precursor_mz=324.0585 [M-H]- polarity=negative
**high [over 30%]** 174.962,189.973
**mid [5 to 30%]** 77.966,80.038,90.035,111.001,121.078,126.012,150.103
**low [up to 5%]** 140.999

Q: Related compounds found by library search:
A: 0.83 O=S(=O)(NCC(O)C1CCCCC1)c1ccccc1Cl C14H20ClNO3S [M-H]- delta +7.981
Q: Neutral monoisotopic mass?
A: 325.0652
Q: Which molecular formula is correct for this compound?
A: C14H16ClN3O2S
Q: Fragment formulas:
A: 189.973 C6H5ClNO2S-, 174.962 C6H4ClO2S-, 150.103 C8H12N3-, 121.078 C7H9N2-, 111.001 C6H4Cl-, 90.035 C6H4N-, 80.038 C4H4N2-, 77.966 NO2S-
Q: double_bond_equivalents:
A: 8
Q: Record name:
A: 1-(2-chlorobenzenesulfonyl)-3-(1H-imidazol-2-yl)piperidine
Q: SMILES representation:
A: O=S(=O)(c1ccccc1Cl)N1CCCC(c2ncc[nH]2)C1
Q: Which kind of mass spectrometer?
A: Bruker timsTOF Pro 2
Q: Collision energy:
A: 40 eV
Q: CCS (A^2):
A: 166.9
